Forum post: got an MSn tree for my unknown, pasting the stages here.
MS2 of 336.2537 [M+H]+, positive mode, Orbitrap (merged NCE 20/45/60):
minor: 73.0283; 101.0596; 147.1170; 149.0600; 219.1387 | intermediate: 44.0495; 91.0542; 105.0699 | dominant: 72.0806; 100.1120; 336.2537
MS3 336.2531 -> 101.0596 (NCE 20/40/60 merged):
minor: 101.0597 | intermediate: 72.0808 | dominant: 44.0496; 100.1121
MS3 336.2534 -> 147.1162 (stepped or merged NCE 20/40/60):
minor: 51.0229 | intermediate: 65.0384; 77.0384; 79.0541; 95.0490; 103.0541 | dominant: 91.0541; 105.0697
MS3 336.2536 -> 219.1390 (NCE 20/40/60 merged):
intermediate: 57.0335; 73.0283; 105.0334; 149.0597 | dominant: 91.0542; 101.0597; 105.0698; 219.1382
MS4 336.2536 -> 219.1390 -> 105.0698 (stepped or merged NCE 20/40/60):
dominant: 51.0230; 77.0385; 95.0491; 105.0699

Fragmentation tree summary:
C20H34NO3+ -(C15H25NO)-> C5H9O2+
C20H34NO3+ -(C9H19NO3)-> C11H15+
C20H34NO3+ -(C6H15NO)-> C14H19O2+ -(C6H10O2)-> C8H9+
{"formula": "C20H33NO3", "class": "Benzenoids > Benzene and substituted derivatives > Phenylpropanes", "smiles": "N(CC)(CC)CCOCCOC(=O)C(CC)(CC)c1ccccc1", "name": "Oxeladin"}
